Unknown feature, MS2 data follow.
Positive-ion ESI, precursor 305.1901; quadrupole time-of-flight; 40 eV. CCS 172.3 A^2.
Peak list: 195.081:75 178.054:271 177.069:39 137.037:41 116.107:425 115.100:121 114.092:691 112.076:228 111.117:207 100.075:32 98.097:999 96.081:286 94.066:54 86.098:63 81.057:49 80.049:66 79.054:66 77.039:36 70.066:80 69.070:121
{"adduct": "[M+H]+", "neutral_mass": "304.1821", "precursor_ion": "C14H29N2O3S+", "fragments": "178.054 C6H12NO3S+, 116.107 C6H14NO+, 115.100 C6H13NO+, 114.092 C6H12NO+, 112.076 C6H10NO+, 111.117 C8H15+, 98.097 C6H12N+, 96.081 C6H10N+", "formula": "C14H28N2O3S", "rdbe": "2", "groups": "sulfonamide; morpholine", "smiles": "C1(C)CN(S(=O)(=O)NC2CCCC(C)C2C)CC(C)O1"}
